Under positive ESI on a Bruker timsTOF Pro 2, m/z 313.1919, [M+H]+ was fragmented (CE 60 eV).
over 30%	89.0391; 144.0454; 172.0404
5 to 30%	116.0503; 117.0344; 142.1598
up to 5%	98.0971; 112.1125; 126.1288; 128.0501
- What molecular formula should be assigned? C19H24N2O2
- Functional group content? amide, benzene ring, pyridine, piperidine
- What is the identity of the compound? 4-(4,4-diethylpiperidine-1-carbonyl)-1,2-dihydroisoquinolin-1-one
- Structure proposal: CCC1(CC)CCN(C(=O)c2c[nH]c(=O)c3ccccc23)CC1
